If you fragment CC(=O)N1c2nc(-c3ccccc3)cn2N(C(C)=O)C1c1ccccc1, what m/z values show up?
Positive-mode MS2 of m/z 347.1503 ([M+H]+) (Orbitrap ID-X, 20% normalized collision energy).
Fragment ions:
> 305.140   1.00
> 287.130   0.44
> 201.090   0.37
> 106.065   0.12
> 143.060   0.11
> 246.103   0.09
> 263.129   0.09
> 158.071   0.06
